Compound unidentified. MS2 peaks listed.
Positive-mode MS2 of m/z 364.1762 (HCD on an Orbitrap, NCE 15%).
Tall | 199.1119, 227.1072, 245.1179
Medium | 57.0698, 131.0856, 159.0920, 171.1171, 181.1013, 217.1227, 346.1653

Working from [M+NH4]+: M = 364.1762 - 18.0338 = 346.1424 Da.
Accurate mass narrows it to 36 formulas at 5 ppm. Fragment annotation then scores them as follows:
C10H16F2N10O2 -0.6 ppm, 81%
C20H18N4O2 -1.7 ppm, 81%
C10H24FN4O6P +1.8 ppm, 92%
C19H22O6 +2.1 ppm, 97%
Fragments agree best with C19H22O6, which has 9 rings plus double bonds and a +2.1 ppm error.
Observed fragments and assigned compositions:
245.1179 C15H17O3+, loss of C4H9NO3
227.1072 C15H15O2+, loss of C4H11NO4
217.1227 C14H17O2+, loss of C5H9NO4
199.1119 C14H15O+, loss of C5H11NO5
181.1013 C14H13+, loss of C5H13NO6
131.0856 C10H11+, loss of C9H15NO6
57.0698 C4H9+, loss of C15H17NO6; butyl cation
Fragment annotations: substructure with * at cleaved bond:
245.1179 *C1CC(=C)C2CC(O)C(=C)C2C2OC(=O)C(=C)C12
227.1072 *C1CC2C(=C)CC(*)C3C(=C)C(=O)OC3C2C1=C
Which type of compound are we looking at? Lipids and lipid-like molecules > Prenol lipids > Terpene lactones
Structure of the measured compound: Cynaropicrin, C19H22O6, C=C(CO)C(=O)OC1CC(=C)C2CC(O)C(=C)C2C2OC(=O)C(=C)C12.
